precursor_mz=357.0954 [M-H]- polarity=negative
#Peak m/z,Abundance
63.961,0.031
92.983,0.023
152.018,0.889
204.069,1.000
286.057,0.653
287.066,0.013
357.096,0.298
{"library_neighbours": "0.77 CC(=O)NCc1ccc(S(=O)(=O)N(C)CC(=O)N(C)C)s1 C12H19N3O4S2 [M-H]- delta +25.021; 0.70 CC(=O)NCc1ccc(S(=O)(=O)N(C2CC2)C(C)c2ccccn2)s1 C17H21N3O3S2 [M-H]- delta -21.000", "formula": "C15H22N2O4S2", "fragments": "286.057 C12H16NO3S2-, 204.069 C8H14NO3S-, 152.018 C7H6NOS-, 63.961 O2S-", "smiles": "CC(=O)NCc1ccc(S(=O)(=O)N(CC2CCOC2)C2CC2)s1", "instrument": "Bruker timsTOF Pro 2", "collision_energy": "20 eV", "ccs": "181.8"}
